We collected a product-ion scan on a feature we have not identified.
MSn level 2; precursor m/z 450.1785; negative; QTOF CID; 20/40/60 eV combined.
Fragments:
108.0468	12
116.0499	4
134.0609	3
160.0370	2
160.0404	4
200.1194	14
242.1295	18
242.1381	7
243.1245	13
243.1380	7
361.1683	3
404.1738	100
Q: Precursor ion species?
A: [M+HCOO]-
Q: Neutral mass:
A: 405.1801
Q: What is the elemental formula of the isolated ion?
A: C23H24N5O5-
Q: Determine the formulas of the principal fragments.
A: 404.1738 C22H22N5O3-, 242.1295 C14H16N3O-, 200.1194 C12H14N3-
Q: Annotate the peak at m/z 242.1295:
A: C14H16N3O-
Q: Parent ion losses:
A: CH2O2 (formic acid from the adduct) to 404.1738
Q: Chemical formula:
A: C22H23N5O3
Q: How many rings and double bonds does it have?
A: 14
Q: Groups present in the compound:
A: amide; benzene ring; pyridine; pyrazole
Q: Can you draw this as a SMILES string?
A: CC(C)n1ncc2c(C(=O)N3CC(C(N)=O)Oc4ccccc43)cc(C3CC3)nc21
